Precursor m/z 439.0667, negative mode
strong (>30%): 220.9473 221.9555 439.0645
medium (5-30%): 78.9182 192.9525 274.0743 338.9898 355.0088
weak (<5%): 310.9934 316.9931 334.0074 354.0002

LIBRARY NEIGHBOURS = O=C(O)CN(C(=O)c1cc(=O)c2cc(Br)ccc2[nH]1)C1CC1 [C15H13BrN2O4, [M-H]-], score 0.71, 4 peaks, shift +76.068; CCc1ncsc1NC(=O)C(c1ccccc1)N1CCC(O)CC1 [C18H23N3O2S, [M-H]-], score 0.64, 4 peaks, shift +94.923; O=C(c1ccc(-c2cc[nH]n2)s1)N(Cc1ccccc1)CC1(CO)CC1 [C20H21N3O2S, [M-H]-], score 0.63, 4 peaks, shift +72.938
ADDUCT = [M-H]-
FORMULA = C22H21BrN2O3
DIAGNOSTIC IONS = 78.9182 = bromide
SMILES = C(=O)(c1cc(=O)c2cc(Br)ccc2[nH]1)N(Cc1ccccc1)CC1CCCO1
INSTRUMENT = Bruker timsTOF Pro 2
COLLISION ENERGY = 40 eV
CCS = 200.4
